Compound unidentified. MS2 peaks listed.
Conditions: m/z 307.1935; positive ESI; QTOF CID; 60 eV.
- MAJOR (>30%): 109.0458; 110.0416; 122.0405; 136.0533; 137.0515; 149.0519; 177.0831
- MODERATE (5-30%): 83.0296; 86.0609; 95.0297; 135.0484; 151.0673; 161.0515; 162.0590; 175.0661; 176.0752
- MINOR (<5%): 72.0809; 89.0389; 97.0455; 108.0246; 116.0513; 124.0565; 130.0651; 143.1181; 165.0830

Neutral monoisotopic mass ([M+H]+): 307.1935 - 1.0073 = 306.1862 Da
A 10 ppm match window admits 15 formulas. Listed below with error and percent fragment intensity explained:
C16H23FN4O +2.1 ppm, 84%
C9H20F2N10 +7.1 ppm, 40%
C11H26N6O2S +7.9 ppm, 76%
Peak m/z 109.0458 is consistent with C7H6F+, a subformula of C16H23FN4O but not of C11H26N6O2S.
Since C16H23FN4O explains more fragment intensity than any rival, it was chosen (+2.1 ppm, RDBE 7).
So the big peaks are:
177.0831 C10H10FN2+, loss of C6H14N2O
176.0752 C10H9FN2+, loss of C6H15N2O
162.0590 C9H7FN2+, loss of C7H17N2O
161.0515 C9H6FN2+, loss of C7H18N2O
151.0673 C8H8FN2+, loss of C8H16N2O
149.0519 C8H6FN2+, loss of C8H18N2O
137.0515 C7H6FN2+, loss of C9H18N2O
109.0458 C7H6F+, loss of C9H18N4O; fluorobenzyl
86.0609 C4H8NO+, loss of C12H16FN3
Answer: C16H23FN4O, CCNC(=O)CN(CC)Cc1nc2cc(F)ccc2n1CC
